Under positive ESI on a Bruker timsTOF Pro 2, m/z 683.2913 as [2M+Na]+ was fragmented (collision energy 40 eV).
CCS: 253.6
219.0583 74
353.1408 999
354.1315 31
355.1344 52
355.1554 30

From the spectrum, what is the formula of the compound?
C17H22N4OS
Precursor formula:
C34H44N8NaO2S2+
Give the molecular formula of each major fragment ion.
353.1408 C17H22N4NaOS+; 219.0583 C11H11N2OS+
Substructures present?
amide, pyrazole, thiazole
Structural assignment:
Cc1nc(CC2CC2)sc1C(=O)NC1CCCc2nn(C)cc21
